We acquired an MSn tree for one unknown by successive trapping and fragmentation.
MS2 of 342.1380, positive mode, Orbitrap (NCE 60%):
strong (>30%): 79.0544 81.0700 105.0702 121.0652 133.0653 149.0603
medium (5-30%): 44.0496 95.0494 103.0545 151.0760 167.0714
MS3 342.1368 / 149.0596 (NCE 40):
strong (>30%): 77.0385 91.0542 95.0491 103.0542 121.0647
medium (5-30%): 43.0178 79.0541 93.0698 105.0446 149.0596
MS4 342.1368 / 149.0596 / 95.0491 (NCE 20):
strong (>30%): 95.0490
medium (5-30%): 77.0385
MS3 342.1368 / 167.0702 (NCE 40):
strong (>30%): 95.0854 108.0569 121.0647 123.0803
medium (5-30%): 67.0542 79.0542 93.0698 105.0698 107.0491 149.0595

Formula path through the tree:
C16H24NO5S+, minus C7H15NO3S gives C9H9O2+, minus C3H2O gives C6H7O+
Which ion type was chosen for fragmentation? [M+H]+
What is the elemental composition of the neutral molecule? C16H23NO5S
Annotation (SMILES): Cc1cc(C(=O)O)cc(S(=O)(=O)N(C)CC2CCCOC2)c1C
